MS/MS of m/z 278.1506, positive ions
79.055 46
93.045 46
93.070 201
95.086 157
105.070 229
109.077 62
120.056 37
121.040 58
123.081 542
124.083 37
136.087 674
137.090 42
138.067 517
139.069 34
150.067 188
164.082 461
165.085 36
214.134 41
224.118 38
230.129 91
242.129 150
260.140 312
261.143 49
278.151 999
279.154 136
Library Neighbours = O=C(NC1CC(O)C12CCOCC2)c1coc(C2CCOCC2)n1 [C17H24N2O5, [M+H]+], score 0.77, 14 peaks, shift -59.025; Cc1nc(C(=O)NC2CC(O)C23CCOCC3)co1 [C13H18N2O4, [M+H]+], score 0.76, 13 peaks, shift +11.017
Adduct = [M+H]+
Formula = C14H19N3O3
Groups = amide; alcohol; pyrimidine
Name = N-[(1R,3R)-3-hydroxy-7-oxaspiro[3.5]nonan-1-yl]-6-methylpyrimidine-4-carboxamide
Smiles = Cc1cc(C(=O)NC2CC(O)C23CCOCC3)ncn1
Instrument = Bruker timsTOF Pro 2
Collision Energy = 20 eV
Ccs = 163.5
